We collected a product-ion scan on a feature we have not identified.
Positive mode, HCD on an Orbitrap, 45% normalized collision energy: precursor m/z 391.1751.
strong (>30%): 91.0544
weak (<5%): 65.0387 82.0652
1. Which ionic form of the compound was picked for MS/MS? [M+H]+
2. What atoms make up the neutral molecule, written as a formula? C20H21F3N4O
3. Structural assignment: Cc1nc(C(=O)N2CC3CN(Cc4ccccc4)CC3C2)cc(C(F)(F)F)n1
